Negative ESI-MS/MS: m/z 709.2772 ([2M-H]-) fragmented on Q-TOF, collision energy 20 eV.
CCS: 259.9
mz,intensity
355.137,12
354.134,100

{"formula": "C20H21NO5", "precursor_ion": "C40H41N2O10-"}
